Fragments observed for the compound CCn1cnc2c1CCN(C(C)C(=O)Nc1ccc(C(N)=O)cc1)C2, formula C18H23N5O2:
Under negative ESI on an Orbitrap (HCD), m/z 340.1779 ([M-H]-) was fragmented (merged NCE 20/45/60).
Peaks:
pk 340.1776 100.0 [C18H22N5O2-]
pk 218.0937 18.5 [C11H12N3O2-]
pk 189.0670 4.8 [C10H9N2O2-]
pk 161.0356 30.9 [C8H5N2O2-]
pk 135.0561 43.3 [C7H7N2O-]
pk 117.0450 2.1 [C7H5N2-]
pk 92.0501 10.9 [C6H6N-]
pk 41.9981 15.1 [CNO-]
